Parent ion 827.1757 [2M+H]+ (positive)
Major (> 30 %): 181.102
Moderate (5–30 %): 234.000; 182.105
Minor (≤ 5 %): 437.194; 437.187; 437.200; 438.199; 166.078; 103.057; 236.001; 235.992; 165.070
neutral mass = 413.0852
formula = C22H20ClNO3S
smiles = c1cc(S(C)(=O)=O)cc(C(=O)NC(Cc2ccccc2)c2ccccc2)c1Cl
instrument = Bruker timsTOF Pro 2
collision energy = 60 eV
ccs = 272.4
